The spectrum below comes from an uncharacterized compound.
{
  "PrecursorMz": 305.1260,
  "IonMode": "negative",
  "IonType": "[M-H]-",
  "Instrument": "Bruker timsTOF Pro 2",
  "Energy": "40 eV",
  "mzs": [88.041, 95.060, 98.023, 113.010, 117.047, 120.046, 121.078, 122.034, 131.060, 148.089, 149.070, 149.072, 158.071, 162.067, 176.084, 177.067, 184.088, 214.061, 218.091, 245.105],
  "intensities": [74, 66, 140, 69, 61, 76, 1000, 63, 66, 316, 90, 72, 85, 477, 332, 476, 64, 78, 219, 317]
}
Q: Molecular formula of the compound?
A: C14H18N4O4
Q: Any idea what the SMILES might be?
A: COC(=O)C(C)NC(=O)Cc1c(C)nc2cc(=O)[nH]n2c1C
